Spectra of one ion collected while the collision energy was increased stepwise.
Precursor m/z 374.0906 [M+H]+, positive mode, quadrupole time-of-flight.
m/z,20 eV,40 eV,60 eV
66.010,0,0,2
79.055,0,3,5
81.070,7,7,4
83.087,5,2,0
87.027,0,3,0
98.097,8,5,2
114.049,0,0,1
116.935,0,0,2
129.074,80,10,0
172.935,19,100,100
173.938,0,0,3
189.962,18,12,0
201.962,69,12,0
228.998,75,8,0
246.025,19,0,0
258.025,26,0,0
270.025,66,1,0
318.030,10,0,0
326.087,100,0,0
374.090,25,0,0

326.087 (C14H21BrN3O+) rules the low-energy spectrum, and 172.935 (C4H2BrN2O+) rules the high-energy one.
fragments: 326.087 C14H21BrN3O+, 318.030 C11H17BrN3OS+, 270.025 C10H13BrN3O+, 258.025 C9H13BrN3O+, 246.025 C8H13BrN3O+, 228.998 C8H10BrN2O+, 201.962 C5H5BrN3O+, 189.962 C4H5BrN3O+
formula: C15H24BrN3OS
smiles: CSCC1(CCNC(=O)c2nn(C(C)(C)C)cc2Br)CC1
